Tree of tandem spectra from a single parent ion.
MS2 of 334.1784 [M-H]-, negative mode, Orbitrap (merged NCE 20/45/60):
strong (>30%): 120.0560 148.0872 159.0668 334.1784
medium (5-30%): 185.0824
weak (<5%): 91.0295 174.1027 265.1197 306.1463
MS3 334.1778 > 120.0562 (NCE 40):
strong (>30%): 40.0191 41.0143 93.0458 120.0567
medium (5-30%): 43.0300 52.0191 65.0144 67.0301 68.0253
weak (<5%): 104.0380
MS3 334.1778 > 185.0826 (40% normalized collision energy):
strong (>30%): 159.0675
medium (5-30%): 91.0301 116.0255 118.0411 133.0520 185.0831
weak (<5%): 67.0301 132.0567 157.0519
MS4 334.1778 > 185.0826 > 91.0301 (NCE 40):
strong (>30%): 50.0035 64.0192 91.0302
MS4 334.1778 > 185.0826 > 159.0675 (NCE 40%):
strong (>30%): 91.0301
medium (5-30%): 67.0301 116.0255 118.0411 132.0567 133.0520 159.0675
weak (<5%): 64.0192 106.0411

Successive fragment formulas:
C18H20N7- -(C12H14N4)-> C6H6N3-
C18H20N7- -(C8H11N3)-> C10H9N4- -(C5H6N2)-> C5H3N2-
C18H20N7- -(C8H11N3)-> C10H9N4- -(C2H2)-> C8H7N4-
Formula	C18H21N7
Smiles	c1nc(C2CCC2)cc(N2CCN(c3ncnc4cc[nH]c34)CC2)n1
